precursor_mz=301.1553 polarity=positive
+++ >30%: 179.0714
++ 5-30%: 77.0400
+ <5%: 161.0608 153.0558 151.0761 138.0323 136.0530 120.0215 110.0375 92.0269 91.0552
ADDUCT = [M+H]+
NEUTRAL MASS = 300.1474
CANDIDATE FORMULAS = C14H21FN2O4 (-1.7 ppm), C17H20N2O3 (+2.1 ppm), C14H27ClF2S (-3.3 ppm); 33 CHNOPSFCl formulas within 10 ppm
FORMULA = C17H20N2O3
FRAGMENTS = 179.0714 C10H11O3+; 153.0558 C8H9O3+; 77.0400 C6H5+
GROUPS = methoxy; secondary amine; benzene ring; pyridine
NAME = [(8-methoxy-2,3-dihydro-1,4-benzodioxin-6-yl)methyl][1-(pyridin-3-yl)ethyl]amine
SMILES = COc1cc(CNC(C)c2cccnc2)cc2c1OCCO2
INSTRUMENT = Bruker timsTOF Pro 2
COLLISION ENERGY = stepped 20/40/60 eV
CCS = 174.4
